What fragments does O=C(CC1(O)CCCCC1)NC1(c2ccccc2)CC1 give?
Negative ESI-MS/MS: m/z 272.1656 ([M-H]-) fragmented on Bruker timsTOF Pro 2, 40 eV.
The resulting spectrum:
77.040 , 57 / 91.056 , 40 / 102.035 , 69 / 117.034 , 38 / 130.066 , 36 / 132.083 , 26 / 156.083 , 91 / 172.077 , 100
Collision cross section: 169.4
